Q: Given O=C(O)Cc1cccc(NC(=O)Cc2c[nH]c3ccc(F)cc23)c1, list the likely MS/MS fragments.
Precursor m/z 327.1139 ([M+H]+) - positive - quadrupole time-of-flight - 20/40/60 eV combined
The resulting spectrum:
TALL (30-100%): 148.0561 [C9H7FN+], 281.1090 [C17H14FN2O+]
MEDIUM (5-30%): 253.1138 [C16H14FN2+], 237.0837 [C15H10FN2+], 101.0394, 239.0982 [C15H12FN2+], 106.0657 [C7H8N+], 238.0900, 236.0872
SHORT (0-5%): 222.0724
Collision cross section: 176.2
